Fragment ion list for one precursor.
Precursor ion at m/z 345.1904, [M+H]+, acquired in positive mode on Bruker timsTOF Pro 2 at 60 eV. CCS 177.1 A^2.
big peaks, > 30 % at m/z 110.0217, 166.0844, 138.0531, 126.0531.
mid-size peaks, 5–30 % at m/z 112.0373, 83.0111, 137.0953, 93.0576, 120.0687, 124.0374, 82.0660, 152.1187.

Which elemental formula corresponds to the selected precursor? C16H24F3N4O+. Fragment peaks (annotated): 166.0844 C7H11F3N+, 138.0531 C5H7F3N+, 110.0217 C3H3F3N+. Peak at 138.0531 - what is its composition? C5H7F3N+. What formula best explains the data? C16H23F3N4O. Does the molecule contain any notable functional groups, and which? amide; tertiary amine; aniline nitrogen; pyridine; piperidine; trifluoromethyl. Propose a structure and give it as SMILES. CN(C)c1ncccc1N(C)C(=O)C1CCCN(CC(F)(F)F)C1.
